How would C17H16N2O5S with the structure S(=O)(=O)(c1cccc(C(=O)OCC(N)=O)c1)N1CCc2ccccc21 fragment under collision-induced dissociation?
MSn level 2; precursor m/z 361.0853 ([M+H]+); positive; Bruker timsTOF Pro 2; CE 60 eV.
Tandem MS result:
91.054 8 C7H7+
118.065 100 C8H8N+
119.073 66 C8H9N+
